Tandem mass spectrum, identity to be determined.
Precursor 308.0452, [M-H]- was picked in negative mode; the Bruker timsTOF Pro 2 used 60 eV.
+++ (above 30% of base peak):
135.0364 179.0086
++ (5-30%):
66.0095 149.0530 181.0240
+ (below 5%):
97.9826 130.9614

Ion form [M-H]-; neutral M computed as 308.0452 + 1.0073 = 309.0525.
Taking C12H12FN5S2 from the 69 candidates at 10 ppm (+2.1 ppm error, RDBE 9).
Fragment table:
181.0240 C8H6FN2S-, loss of C4H5N3S
179.0086 C8H4FN2S-, loss of C4H7N3S
149.0530 C8H6FN2-, loss of C4H5N3S2
135.0364 C7H4FN2-, loss of C5H7N3S2
Explained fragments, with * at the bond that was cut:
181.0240 *SCc1nc2cc(F)ccc2n1*
179.0086 *SCc1nc2cc(F)ccc2n1*
135.0364 *c1nc2cc(F)ccc2n1*
Confirmed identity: 5-{[(1-ethyl-5-fluoro-1H-1,3-benzodiazol-2-yl)methyl]sulfanyl}-1,3,4-thiadiazol-2-amine, C12H12FN5S2, CCn1c(CSc2nnc(N)s2)nc2cc(F)ccc21
